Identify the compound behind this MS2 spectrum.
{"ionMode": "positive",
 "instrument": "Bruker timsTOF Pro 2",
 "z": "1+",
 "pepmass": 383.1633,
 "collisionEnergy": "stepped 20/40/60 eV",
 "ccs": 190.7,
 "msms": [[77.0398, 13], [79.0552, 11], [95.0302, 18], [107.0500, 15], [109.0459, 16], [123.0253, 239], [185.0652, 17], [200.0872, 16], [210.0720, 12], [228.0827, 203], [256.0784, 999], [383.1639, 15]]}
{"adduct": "[M+H]+", "formula": "C19H19FN6O2", "smiles": "Cc1ccc(C(=O)NC(C)c2nnnn2C)cc1NC(=O)c1ccccc1F"}
